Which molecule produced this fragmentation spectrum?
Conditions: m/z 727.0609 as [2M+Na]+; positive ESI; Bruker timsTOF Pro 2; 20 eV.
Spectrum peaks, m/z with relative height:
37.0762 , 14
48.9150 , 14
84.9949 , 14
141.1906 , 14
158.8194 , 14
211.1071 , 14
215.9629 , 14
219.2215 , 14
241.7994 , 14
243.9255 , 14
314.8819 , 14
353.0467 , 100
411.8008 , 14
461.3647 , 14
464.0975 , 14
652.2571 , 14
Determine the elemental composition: C15H13FN2O3S2
Give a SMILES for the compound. Cc1cc(CS(=O)(=O)Cc2csc(-c3ccc(F)cc3)n2)on1
